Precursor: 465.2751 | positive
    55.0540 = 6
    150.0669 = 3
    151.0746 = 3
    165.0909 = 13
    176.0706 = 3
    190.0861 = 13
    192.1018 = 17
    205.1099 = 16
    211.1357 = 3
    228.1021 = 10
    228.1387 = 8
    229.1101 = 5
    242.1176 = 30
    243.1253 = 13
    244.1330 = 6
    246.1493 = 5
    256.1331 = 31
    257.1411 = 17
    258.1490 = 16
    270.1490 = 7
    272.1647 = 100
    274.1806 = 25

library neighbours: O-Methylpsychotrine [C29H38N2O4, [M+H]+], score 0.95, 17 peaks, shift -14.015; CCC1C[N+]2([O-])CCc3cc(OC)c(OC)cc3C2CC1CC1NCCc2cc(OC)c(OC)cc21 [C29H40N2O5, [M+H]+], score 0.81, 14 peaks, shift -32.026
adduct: [M+H]+
formula: C28H36N2O4
fragments: 272.1647 C17H22NO2+; 256.1331 C16H18NO2+; 242.1176 C15H16NO2+
class: Alkaloids and derivatives > Emetine alkaloids
smiles: N12CCc3cc(OC)c(OC)cc3C1CC(CC1=NCCc3cc(O)c(OC)cc31)C(CC)C2
name: Psychotrine
reported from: Alangium salviifolium, Alangium lamarckii, Pogonopus speciosus, Pogonopus tubulosus
instrument: Orbitrap ID-X
collision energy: NCE 60%
